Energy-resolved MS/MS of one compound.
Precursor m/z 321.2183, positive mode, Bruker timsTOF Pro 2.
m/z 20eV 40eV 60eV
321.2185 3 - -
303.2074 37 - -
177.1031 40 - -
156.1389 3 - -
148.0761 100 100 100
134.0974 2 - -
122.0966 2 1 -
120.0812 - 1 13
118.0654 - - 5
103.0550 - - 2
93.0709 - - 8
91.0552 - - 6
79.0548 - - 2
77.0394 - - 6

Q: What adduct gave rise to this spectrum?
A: [M+H]+
Q: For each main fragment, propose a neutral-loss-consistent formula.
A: 303.2074 C18H27N2O2+, 177.1031 C10H13N2O+, 148.0761 C9H10NO+, 120.0812 C8H10N+
Q: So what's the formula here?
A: C18H28N2O3
Q: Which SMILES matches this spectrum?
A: CC(C)(CNC(=O)c1cc2c([nH]1)CCCC2)C1(O)CCOCC1
